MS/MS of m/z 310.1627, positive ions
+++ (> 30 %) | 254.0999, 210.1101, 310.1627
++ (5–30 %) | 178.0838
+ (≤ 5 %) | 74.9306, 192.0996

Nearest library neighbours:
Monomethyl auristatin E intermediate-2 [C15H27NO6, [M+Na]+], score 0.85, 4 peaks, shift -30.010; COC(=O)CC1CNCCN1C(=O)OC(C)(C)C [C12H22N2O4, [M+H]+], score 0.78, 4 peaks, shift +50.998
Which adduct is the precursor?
[M+Na]+
What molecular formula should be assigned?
C14H25NO5
Assign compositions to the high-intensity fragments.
254.0999 C10H17NNaO5+; 210.1101 C9H17NNaO3+; 178.0838 C8H13NNaO2+
Library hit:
N-Boc-dolaproine-methyl
Resolved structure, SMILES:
COC(=O)C(C)C(O)C1CCCN1C(=O)OC(C)(C)C
Instrument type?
Orbitrap ID-X, MSn scans merged into one pseudo-MS2
CE:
NCE 20/30/40/60 merged
